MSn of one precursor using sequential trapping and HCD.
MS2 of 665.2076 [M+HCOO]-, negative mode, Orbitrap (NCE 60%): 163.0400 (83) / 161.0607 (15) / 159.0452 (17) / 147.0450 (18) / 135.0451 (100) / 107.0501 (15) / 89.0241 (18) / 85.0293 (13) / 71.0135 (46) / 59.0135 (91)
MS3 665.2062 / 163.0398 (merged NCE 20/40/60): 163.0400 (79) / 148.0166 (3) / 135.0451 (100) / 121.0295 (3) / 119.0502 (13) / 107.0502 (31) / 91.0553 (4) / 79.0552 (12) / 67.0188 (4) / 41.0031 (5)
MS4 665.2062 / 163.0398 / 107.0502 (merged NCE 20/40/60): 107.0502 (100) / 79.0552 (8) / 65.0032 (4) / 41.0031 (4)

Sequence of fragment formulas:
C31H37O16-, minus C22H30O13 gives C9H7O3-, minus C2O2 gives C7H7O-
Formula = C30H36O14
Smiles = CC1=CC(=O)C2(OC3OC(C)C(O)C(OC(=O)C=Cc4ccccc4)C3O)C=COC(OC3OC(CO)C(O)C(O)C3O)C12
